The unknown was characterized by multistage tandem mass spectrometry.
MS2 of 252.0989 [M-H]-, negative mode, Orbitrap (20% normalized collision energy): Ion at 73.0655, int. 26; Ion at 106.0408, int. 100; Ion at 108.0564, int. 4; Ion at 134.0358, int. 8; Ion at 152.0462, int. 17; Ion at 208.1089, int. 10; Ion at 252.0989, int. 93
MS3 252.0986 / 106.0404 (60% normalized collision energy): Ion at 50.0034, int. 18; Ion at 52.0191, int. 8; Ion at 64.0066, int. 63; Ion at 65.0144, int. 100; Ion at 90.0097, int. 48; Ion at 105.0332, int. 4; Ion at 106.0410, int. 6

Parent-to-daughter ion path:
C11H14N3O4-, minus C6H10O4 gives C5H4N3-
FORMULA: C11H15N3O4
SMILES: N1(C(=O)OC(C)(C)C)Cc2[nH]ncc2C1C(=O)O
NAME: (R)-5-(TERT-BUTOXYCARBONYL)-2,4,5,6-TETRAHYDROPYRROLO[3,4-C]PYRAZOLE-4-CARBOXYLIC ACID
